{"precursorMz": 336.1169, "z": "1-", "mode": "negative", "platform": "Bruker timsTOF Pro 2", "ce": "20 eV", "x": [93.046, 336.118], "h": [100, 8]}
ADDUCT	[M-H]-
CANDIDATE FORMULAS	C16H17F2N3O3 (+1.1 ppm), C12H16FN9S (+2.5 ppm), C11H21ClFN7S (-2.9 ppm), C16H20FN3O2S (-5.5 ppm), C15H19N3O6 (-9.5 ppm); 61 CHNOPSFCl formulas within 10 ppm
FORMULA	C16H17F2N3O3
PRECURSOR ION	C16H16F2N3O3-
SMILES	COc1ccc(CCNC(=O)Nc2ccncc2)cc1OC(F)F
